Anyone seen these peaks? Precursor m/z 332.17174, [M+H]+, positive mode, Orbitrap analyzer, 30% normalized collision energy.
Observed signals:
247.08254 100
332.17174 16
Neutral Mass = 331.1644
Precursor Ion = C16H22N5O3+
Fragments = 247.08254 C11H11N4O3+
Neutral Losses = C5H11N (piperidine) to 247.08254
Formula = C16H21N5O3
Rdbe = 9
Groups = tertiary amine, piperidine, imidazole, pyrimidine
Smiles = Cc1cn2c(nc3c2c(=O)n(CCN2CCCCC2)c(=O)n3C)o1
